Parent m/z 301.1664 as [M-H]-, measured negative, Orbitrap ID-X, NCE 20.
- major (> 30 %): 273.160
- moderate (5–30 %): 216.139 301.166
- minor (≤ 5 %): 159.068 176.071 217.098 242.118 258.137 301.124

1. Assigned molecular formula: C16H22N4O2
2. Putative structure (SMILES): CC(c1cccc(O)c1)N(C)C(=O)c1cn(C(C)(C)C)nn1
